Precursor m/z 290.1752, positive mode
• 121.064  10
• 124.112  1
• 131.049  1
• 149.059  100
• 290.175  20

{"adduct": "[M+H]+", "formula": "C17H23NO3", "fragments": "149.059 C9H9O2+; 121.064 C8H9O+", "smiles": "CCOc1ccccc1C(=O)N1CCOC2CCCCC21", "instrument": "Orbitrap ID-X", "collision_energy": "NCE 20"}
